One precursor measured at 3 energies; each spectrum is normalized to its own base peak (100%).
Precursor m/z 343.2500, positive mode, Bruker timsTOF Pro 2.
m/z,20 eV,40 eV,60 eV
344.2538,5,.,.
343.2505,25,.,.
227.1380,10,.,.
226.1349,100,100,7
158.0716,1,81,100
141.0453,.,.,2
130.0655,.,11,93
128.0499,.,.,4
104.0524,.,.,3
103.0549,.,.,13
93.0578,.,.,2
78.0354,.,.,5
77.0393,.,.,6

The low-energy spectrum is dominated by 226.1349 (C14H16N3+), the high-energy spectrum by 158.0716 (C9H8N3+).
{"adduct": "[M+H]+", "fragments": "226.1349 C14H16N3+, 158.0716 C9H8N3+, 130.0655 C9H8N+", "formula": "C20H30N4O", "smiles": "c1ccnc(-c2nn(C3CCCC3)cc2CNCC(C)(O)CCC)c1", "name": "1-({[1-cyclopentyl-3-(pyridin-2-yl)-1H-pyrazol-4-yl]methyl}amino)-2-methylpentan-2-ol"}
